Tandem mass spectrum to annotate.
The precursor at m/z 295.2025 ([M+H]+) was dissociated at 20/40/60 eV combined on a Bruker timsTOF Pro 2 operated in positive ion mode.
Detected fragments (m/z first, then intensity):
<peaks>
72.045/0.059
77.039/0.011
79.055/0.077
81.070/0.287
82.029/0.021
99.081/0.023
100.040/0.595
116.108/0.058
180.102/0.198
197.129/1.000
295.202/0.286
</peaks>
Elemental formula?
C16H26N2O3
Candidate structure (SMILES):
CC(C)CCC(=O)NC1CCC(N2C(=O)CCC2=O)CC1
